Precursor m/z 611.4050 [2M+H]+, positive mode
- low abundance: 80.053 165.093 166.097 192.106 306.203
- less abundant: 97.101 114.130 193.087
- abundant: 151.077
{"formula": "C18H27NO3", "rdbe": "6", "smiles": "COc1ccc(CCC(=O)NC2CCCCCC2)cc1OC", "instrument": "Bruker timsTOF Pro 2", "collision_energy": "60 eV", "ccs": "254.9"}
